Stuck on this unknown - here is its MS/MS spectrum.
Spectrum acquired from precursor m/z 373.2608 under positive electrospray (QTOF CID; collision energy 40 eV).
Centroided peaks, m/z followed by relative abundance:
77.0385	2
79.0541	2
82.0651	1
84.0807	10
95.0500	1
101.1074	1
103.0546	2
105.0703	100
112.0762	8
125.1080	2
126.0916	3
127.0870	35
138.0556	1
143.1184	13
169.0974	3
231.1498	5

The [M+H]+ assignment implies a neutral mass of 373.2608 - 1.0073 = 372.2535 Da.
Filtering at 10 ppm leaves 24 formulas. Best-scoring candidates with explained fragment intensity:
C18H33FN4O3 -0.4 ppm, 96%
C19H37N2O3P -1.8 ppm, 96%
C21H32N4O2 +2.7 ppm, 99%
The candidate C21H32N4O2 wins on explained fragment intensity; error +2.7 ppm, RDBE 8.
So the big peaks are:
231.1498 C14H19N2O+, loss of C7H14N2O
169.0974 C8H13N2O2+, loss of C13H20N2
143.1184 C7H15N2O+, loss of C14H18N2O
127.0870 C6H11N2O+, loss of C15H22N2O
126.0916 C7H12NO+, loss of C14H21N3O
112.0762 C6H10NO+, loss of C15H23N3O
105.0703 C8H9+, loss of C13H24N4O2
84.0807 C5H10N+, loss of C16H23N3O2; tetrahydropyridinium (piperidine type)
Fragment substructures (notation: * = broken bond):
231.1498 *C(=O)NC1CCN(C(C)c2ccccc2)CC1
169.0974 *C(=O)NC1CCCC1C(=O)NC
143.1184 *NC1CCCC1C(=O)NC
126.0916 *C1CCCC1C(=O)NC
Our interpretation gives N-methyl-2-({[1-(1-phenylethyl)piperidin-4-yl]carbamoyl}amino)cyclopentane-1-carboxamide (C21H32N4O2): CNC(=O)C1CCCC1NC(=O)NC1CCN(C(C)c2ccccc2)CC1
